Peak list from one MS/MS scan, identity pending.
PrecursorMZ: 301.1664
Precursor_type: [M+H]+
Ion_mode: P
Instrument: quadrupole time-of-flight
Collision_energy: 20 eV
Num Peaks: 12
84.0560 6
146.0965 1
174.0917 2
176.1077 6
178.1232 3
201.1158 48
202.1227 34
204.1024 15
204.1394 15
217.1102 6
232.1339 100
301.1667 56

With [M+H]+ as the ion type, we get M = 301.1664 - 1.0073 = 300.1591.
26 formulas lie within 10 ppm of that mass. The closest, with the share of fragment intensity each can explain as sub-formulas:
C9H20N10S -0.6 ppm, 100%
C11H23F3N4S -1.4 ppm, 85%
C16H20N4O2 +1.7 ppm, 100%
C11H21ClN8 +4.5 ppm, 100%
C9H17FN10O +6.8 ppm, 100%
Fragments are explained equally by C16H20N4O2 and C9H20N10S; identified formula C16H20N4O2 (+1.7 ppm, RDBE 9).
Fragment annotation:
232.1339 C14H18NO2+, loss of C2H3N3
217.1102 C11H13N4O+, loss of C5H8O
204.1394 C13H18NO+, loss of C3H3N3O
204.1024 C12H14NO2+, loss of C4H7N3
202.1227 C13H16NO+, loss of C3H5N3O
178.1232 C11H16NO+, loss of C5H5N3O
176.1077 C11H14NO+, loss of C5H7N3O
84.0560 C3H6N3+, loss of C13H15NO2
Note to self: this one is COc1ccc(C)c2c1N(C(=O)C(C)n1cncn1)CCC2, C16H20N4O2.
